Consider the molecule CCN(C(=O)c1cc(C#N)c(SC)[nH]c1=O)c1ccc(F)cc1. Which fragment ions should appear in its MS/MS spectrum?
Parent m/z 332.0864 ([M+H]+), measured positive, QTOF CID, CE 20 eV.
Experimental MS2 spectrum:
m_z = [140.0874, 193.0073, 195.0044, 332.0866];
intensity = [24, 100, 7, 5];
ann = ["C8H11FN+", "C8H5N2O2S+", "", "C16H15FN3O2S+"]
